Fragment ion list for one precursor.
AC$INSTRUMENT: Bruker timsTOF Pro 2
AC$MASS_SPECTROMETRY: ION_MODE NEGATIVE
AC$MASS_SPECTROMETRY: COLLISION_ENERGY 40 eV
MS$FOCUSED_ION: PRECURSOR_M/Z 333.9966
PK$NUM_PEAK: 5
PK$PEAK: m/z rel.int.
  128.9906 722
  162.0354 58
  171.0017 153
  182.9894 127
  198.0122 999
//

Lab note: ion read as [M-H]-, so M = 333.9966 + 1.0073 = 335.0039 Da.
Formula: C12H11ClFNO5S, +2.5 ppm, RDBE 7 (one of 92 candidates at 10 ppm).
Major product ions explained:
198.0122 C9H6ClFNO-, loss of C3H4O4S
171.0017 C8H5ClFO-, loss of C4H5NO4S
128.9906 C6H3ClF-, loss of C6H7NO5S
Annotated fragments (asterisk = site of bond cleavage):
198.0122 *CCN(*)C(=O)c1ccc(F)c(Cl)c1
128.9906 *c1ccc(F)c(Cl)c1
We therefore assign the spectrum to O=C(O)C1CS(=O)(=O)CCN1C(=O)c1ccc(F)c(Cl)c1, a compound of formula C12H11ClFNO5S.
